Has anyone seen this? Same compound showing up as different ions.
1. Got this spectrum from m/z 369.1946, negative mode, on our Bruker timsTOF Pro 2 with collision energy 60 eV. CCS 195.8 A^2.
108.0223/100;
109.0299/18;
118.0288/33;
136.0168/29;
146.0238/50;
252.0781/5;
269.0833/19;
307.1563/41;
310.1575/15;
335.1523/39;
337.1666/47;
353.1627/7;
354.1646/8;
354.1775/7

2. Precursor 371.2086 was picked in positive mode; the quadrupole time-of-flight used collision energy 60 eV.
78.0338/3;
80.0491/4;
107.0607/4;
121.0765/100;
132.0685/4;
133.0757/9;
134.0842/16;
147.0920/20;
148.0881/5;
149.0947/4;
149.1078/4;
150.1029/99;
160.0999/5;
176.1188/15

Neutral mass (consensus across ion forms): 370.2019 from 369.1946 as [M-H]-, 370.2013 from 371.2086 as [M+H]+
1. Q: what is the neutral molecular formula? C20H26N4O3
2. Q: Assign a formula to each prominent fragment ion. from the [M+H]+ precursor, 176.1188 C10H14N3+, 150.1029 C8H12N3+, 147.0920 C9H11N2+, 134.0842 C8H10N2+, 121.0765 C7H9N2+
3. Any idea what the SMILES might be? CCN1CCN(c2cc(CNC(=O)c3cc(OC)ccc3O)ccn2)CC1
